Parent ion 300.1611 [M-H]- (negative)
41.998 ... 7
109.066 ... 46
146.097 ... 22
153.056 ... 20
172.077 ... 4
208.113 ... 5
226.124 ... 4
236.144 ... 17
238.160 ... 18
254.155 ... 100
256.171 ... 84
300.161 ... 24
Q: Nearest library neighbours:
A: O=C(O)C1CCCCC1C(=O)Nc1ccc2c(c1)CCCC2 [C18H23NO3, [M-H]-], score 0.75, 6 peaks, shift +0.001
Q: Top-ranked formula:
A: C18H23NO3
Q: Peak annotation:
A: 256.171 C17H22NO-; 254.155 C17H20NO-; 153.056 C8H9O3-; 146.097 C10H12N-; 109.066 C7H9O-
Q: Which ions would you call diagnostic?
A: 41.998 = cyanate
Q: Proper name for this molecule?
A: 2-(5,6,7,8-tetrahydronaphthalen-1-ylcarbamoyl)cyclohexanecarboxylic acid
Q: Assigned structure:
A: C1(C(=O)O)CCCCC1C(=O)Nc1cccc2c1CCCC2
Q: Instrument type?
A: Orbitrap ID-X, MSn scans merged into one pseudo-MS2
Q: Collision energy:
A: merged NCE 20/40/45/60
